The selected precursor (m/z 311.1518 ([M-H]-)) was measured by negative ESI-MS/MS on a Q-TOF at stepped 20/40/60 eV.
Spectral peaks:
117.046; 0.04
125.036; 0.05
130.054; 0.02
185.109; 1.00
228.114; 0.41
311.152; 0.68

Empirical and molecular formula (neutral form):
C17H20N4O2
What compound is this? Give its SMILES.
Cc1cc(C(=O)NC(CC(C)C)c2nc3ccccc3[nH]2)on1
Identity:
N-[1-(1H-1,3-benzodiazol-2-yl)-3-methylbutyl]-3-methyl-1,2-oxazole-5-carboxamide
